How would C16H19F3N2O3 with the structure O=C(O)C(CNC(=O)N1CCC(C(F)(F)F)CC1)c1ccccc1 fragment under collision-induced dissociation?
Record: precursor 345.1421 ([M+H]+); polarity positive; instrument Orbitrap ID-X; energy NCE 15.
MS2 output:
strong (>30%): 327.1317 345.1421
medium (5-30%): 148.0758 154.0839 180.0635 209.0899 299.1371
weak (<5%): 227.1005
